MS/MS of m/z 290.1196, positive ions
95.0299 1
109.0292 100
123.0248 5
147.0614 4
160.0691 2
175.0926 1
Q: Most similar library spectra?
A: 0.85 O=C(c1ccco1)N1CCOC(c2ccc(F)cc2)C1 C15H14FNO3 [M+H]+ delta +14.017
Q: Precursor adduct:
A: [M+H]+
Q: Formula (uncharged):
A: C16H16FNO3
Q: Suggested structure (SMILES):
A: Cc1occc1C(=O)N1CCOC(c2ccc(F)cc2)C1
Q: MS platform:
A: Bruker timsTOF Pro 2
Q: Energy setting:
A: 40 eV
Q: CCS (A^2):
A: 166.3
